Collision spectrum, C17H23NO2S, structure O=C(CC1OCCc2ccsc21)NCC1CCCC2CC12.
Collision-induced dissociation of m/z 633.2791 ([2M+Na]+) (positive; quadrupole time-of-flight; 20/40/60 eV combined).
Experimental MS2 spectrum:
84.081:271[C5H10N+] 110.061:77[C6H8NO+] 191.049:999 298.124:282[C16H21NNaOS+] 328.135:859[C17H23NNaO2S+] 633.279:696
